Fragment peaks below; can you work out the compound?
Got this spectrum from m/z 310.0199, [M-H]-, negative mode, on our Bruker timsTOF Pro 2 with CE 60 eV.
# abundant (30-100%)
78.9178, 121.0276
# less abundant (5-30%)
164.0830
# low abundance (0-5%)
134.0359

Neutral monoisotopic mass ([M-H]-): 310.0199 + 1.0073 = 311.0272 Da
The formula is C12H14BrN3O2 (+0.8 ppm, RDBE 7).
Interpreting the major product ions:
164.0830 C8H10N3O-, loss of C4H3BrO
134.0359 C6H4N3O-, loss of C6H9BrO
78.9178 Br-, loss of C12H13N3O2; bromide
Structural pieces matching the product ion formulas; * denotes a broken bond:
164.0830 *C(=O)Nc1cc(CCCC)n[nH]1
134.0359 *CCc1cc(NC(*)=O)[nH]n1
The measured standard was 5-bromo-N-(3-butyl-1H-pyrazol-5-yl)furan-2-carboxamide (C12H14BrN3O2), SMILES CCCCc1cc(NC(=O)c2ccc(Br)o2)[nH]n1.
